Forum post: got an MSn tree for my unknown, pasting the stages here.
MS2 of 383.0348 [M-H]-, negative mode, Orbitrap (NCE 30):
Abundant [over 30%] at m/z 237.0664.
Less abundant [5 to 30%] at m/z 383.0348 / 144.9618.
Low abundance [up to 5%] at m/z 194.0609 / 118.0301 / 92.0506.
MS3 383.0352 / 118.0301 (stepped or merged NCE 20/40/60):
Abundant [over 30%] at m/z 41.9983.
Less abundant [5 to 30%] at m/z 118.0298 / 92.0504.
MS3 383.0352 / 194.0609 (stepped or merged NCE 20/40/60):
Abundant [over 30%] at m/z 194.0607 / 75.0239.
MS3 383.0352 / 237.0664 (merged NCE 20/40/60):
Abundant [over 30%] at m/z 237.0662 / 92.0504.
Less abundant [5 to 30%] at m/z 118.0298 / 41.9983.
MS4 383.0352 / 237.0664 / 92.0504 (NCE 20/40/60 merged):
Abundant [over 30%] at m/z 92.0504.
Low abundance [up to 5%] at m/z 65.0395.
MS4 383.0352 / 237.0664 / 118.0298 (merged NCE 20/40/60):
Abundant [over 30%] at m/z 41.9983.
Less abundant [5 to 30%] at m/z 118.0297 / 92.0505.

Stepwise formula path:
C20H13Cl2N2O2-, minus C13H9Cl2NO gives C7H4NO-
C20H13Cl2N2O2-, minus C7H5Cl2NO gives C13H8NO-
C20H13Cl2N2O2-, minus C6H4Cl2 gives C14H9N2O2-, minus C8H3NO2 gives C6H6N-
C20H13Cl2N2O2-, minus C6H4Cl2 gives C14H9N2O2-, minus C7H5NO gives C7H4NO-
formula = C20H14Cl2N2O2
smiles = O=C(Nc1ccccc1)c1ccc(NC(=O)c2ccc(Cl)cc2Cl)cc1
